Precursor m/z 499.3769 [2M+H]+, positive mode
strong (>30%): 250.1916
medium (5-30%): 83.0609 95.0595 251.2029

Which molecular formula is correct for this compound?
C14H23N3O
What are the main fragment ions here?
250.1916 C14H24N3O+; 95.0595 C5H7N2+; 83.0609 C4H7N2+
Which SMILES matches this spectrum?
CCCC1CCCC1C(=O)NCc1c[nH]nc1C
Annotated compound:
N-[(3-methyl-1H-pyrazol-4-yl)methyl]-2-propylcyclopentane-1-carboxamide
Instrument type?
Bruker timsTOF Pro 2
CE:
40 eV
CCS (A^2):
226.0
